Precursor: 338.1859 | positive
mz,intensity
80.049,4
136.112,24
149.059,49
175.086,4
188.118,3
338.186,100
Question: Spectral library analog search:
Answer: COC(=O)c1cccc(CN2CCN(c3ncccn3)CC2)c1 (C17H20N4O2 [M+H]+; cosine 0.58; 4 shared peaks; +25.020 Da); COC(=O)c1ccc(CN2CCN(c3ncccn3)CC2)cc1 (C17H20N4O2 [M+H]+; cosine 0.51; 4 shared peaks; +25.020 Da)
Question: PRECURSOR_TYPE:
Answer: [M+H]+
Question: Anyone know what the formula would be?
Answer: C20H23N3O2
Question: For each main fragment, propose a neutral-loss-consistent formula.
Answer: 175.086 C10H11N2O+, 136.112 C9H14N+, 80.049 C5H6N+
Question: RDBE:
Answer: 11
Question: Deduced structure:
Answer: CC(C)CC(C(=O)Nc1ccc2c(C)cc(=O)[nH]c2c1)n1cccc1
Question: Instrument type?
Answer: Orbitrap ID-X
Question: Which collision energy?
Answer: 20% (normalized)
